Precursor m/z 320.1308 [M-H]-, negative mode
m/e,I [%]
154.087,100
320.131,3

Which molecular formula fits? C17H20FNO4
What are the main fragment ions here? 154.087 C8H12NO2-
Deduced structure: O=C(O)C(CNC(=O)C12CCCC1OCC2)c1ccc(F)cc1
Instrument: Bruker timsTOF Pro 2
CE: 20/40/60 eV combined
CCS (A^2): 175.6
